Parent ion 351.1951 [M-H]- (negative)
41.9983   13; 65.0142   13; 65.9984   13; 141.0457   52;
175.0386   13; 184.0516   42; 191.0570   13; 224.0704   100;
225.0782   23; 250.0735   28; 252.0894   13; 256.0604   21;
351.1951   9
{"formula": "C19H24N6O", "fragments": "252.0894 C13H10N5O-, 250.0735 C13H8N5O-, 225.0782 C12H9N4O-, 224.0704 C12H8N4O-, 41.9983 CNO-", "diagnostic_ions": "41.9983 = cyanate", "smiles": "CCN1CCN(Cc2nc3c(cnn3-c3ccccc3)c(=O)[nH]2)CC1C", "instrument": "Orbitrap ID-X", "collision_energy": "NCE 60"}
